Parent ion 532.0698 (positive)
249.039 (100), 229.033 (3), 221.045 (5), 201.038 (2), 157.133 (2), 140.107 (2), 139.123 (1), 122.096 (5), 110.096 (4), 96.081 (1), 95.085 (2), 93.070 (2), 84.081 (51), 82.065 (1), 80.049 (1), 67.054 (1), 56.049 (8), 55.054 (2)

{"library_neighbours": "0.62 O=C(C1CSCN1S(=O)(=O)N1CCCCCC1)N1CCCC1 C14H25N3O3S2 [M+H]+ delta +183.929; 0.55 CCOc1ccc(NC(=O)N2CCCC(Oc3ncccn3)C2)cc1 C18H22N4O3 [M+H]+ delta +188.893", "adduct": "[M+H]+", "formula": "C21H21F3IN3O2", "class": "Benzenoids > Benzene and substituted derivatives > Benzoic acids and derivatives", "name": "Cobimetinib", "smiles": "O=C(c1ccc(F)c(F)c1Nc1ccc(I)cc1F)N1CC(O)(C2CCCCN2)C1", "instrument": "Orbitrap ID-X", "collision_energy": "NCE 60"}
